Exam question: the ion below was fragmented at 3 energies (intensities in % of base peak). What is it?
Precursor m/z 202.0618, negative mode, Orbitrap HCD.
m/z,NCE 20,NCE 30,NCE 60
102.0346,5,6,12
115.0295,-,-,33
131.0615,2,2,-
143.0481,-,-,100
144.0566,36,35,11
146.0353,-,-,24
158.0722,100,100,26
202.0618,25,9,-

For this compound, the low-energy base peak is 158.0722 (C9H8N3-) and the high-energy base peak is 143.0481 (C8H5N3-).
1. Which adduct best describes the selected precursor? [M-H]-
2. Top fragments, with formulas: 158.0722 C9H8N3-, 144.0566 C8H6N3-, 143.0481 C8H5N3-
3. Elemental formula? C10H9N3O2
4. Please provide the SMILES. Cn1ncnc1-c1ccc(C(=O)O)cc1
